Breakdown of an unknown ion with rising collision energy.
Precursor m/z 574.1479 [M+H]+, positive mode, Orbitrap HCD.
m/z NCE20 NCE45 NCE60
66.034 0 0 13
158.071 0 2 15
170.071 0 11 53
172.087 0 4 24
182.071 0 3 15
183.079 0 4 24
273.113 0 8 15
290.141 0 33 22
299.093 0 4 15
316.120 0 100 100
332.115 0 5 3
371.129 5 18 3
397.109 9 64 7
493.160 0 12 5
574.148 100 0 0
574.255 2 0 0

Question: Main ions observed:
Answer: 493.160 C25H20F3N6O2+; 299.093 C18H11N4O+; 182.071 C11H8N3+; 172.087 C10H10N3+; 170.071 C10H8N3+
Question: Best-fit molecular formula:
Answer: C25H22F3N7O4S
Question: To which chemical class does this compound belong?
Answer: Organonitrogen compounds / Amines
Question: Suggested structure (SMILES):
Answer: CN(c1ccc(NC(=O)Nc2ccc(OC(F)(F)F)cc2)cc1)c1ccnc(Nc2cccc(S(N)(=O)=O)c2)n1
